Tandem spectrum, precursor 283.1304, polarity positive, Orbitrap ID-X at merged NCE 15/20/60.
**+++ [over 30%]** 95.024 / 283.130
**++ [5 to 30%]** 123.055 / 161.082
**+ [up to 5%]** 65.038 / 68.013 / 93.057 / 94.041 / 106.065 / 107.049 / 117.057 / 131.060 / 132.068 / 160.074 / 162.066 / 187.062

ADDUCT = [M+H]+
FORMULA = C14H14N6O
FRAGMENTS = 161.082 C8H9N4+, 123.055 C6H7N2O+, 95.024 C4H3N2O+
RDBE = 11
SMILES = CCn1cc(C(=O)Nc2ccc(-n3ccnn3)cc2)cn1
